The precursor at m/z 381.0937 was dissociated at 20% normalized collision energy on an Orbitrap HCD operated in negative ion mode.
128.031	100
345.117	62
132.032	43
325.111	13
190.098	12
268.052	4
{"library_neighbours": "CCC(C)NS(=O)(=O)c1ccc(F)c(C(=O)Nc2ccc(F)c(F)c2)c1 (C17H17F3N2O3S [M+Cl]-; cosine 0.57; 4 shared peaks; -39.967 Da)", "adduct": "[M+Cl]-", "candidate_formulas": "C17H16F2N4O2 (+0.5 ppm), C13H28Cl2N2O2S (-1.6 ppm), C16H23FO5S (-2.1 ppm); 41 CHNOPSFCl formulas within 5 ppm", "formula": "C17H16F2N4O2", "rdbe": "11", "smiles": "CN(C)Cc1noc2ccc(NC(=O)Nc3c(F)cccc3F)cc12"}
